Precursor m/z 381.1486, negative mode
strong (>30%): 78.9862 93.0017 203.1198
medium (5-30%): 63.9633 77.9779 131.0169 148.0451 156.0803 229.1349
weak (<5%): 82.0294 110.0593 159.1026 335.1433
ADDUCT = [M+HCOO]-
FORMULA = C17H24N2O3S
FRAGMENTS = 203.1198 C12H15N2O-, 93.0017 C2H5O2S-, 78.9862 CH3O2S-
GROUPS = sulfone, urea, benzene ring
SMILES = O=C(NCC1CC(c2ccccc2)C1)NC1CCCS(=O)(=O)C1
NAME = 1-(1,1-dioxo-1lambda6-thian-3-yl)-3-[(3-phenylcyclobutyl)methyl]urea
INSTRUMENT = Bruker timsTOF Pro 2
COLLISION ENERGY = 40 eV
CCS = 194.2
